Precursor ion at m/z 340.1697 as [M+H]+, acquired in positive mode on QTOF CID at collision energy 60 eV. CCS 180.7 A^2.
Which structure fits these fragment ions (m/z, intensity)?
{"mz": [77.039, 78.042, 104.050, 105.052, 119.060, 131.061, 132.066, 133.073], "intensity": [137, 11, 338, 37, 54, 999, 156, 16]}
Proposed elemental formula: C16H25N3O3S. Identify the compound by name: N-[(1H-1,3-benzodiazol-2-yl)methyl]-2-methoxy-N,4-dimethylpentane-1-sulfonamide. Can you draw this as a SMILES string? COC(CC(C)C)CS(=O)(=O)N(C)Cc1nc2ccccc2[nH]1.
